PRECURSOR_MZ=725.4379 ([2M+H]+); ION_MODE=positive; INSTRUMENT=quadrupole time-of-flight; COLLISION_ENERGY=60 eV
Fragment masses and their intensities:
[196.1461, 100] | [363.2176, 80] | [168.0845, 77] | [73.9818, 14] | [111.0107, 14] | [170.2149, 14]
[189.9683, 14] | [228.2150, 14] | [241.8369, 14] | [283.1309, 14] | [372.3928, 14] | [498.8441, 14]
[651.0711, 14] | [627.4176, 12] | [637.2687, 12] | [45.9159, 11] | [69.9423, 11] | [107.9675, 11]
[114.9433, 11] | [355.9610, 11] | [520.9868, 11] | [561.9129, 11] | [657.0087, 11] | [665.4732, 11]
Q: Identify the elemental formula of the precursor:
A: C38H61N8O2S2+
Q: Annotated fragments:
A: 196.1461 C10H18N3O+, 168.0845 C9H14NS+
Q: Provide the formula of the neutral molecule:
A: C19H30N4OS
Q: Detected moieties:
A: amide; pyrazole; thiazole
Q: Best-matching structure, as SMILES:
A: CCC(C)n1nc(C(=O)N(C)C(C)c2sc(C(C)C)nc2C)cc1C
Q: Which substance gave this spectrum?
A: 1-(butan-2-yl)-N,5-dimethyl-N-{1-[4-methyl-2-(propan-2-yl)-1,3-thiazol-5-yl]ethyl}-1H-pyrazole-3-carboxamide
